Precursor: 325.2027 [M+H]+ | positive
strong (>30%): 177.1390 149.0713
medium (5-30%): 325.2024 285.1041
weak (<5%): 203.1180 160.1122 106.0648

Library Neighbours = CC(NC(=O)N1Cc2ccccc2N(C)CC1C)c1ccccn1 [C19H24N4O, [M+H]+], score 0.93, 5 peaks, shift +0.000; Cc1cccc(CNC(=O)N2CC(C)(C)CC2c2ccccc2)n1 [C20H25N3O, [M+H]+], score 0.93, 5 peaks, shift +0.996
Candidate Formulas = C16H33FOS2 (-0.8 ppm), C19H24N4O (+1.3 ppm), C16H25FN4O2 (-2.3 ppm), C9H22F2N10O (+2.5 ppm); 24 CHNOPSFCl formulas within 10 ppm
Formula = C19H24N4O
Smiles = CC1CN(C)c2ccccc2CN1C(=O)NCCc1ccccn1
Instrument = Bruker timsTOF Pro 2
Collision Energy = 20 eV
Ccs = 176.2
